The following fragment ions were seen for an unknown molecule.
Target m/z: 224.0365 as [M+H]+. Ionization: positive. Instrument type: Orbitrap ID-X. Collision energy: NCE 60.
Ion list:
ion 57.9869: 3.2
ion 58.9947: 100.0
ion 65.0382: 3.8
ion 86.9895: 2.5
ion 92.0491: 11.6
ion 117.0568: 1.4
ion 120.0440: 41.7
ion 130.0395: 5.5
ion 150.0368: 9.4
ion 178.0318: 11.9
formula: C10H9NO3S
class: Organic acids and derivatives > Carboxylic acids and derivatives
np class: Alkaloids; Serine alkaloids; Thiazole alkaloids
smiles: O=C(O)C1CSC(c2ccccc2O)=N1
name: Dihydroaeruginoic acid
